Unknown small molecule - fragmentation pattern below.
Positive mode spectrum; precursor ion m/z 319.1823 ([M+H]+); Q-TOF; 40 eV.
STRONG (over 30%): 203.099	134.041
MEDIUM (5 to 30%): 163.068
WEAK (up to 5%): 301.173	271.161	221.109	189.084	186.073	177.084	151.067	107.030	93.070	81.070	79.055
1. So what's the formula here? C18H23FN2O2
2. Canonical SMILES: CC1(O)CCOCC1C1CCCN1Cc1cc(F)ccc1C#N
3. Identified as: 4-fluoro-2-{[2-(4-hydroxy-4-methyloxan-3-yl)pyrrolidin-1-yl]methyl}benzonitrile
